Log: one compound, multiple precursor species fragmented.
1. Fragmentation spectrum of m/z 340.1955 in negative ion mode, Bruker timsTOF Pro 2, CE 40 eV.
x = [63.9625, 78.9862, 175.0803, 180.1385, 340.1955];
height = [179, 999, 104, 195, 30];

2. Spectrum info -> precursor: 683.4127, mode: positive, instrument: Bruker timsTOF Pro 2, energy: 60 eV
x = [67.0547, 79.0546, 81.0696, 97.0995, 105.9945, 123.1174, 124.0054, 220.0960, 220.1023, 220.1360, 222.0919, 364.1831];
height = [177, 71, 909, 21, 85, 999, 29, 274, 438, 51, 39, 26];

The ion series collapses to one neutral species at 341.2028 from 340.1955 as [M-H]-, 341.2027 from 683.4127 as [2M+H]+.
formula	C18H31NO3S
fragments	from the [2M+H]+ precursor, 220.1023 C9H18NO3S+; 123.1174 C9H15+; 105.9945 C2H4NO2S+; 81.0696 C6H9+; 67.0547 C5H7+
smiles	CC(NC(=O)CS(=O)(=O)CC1CCCCC1)C1CC2CCC1C2
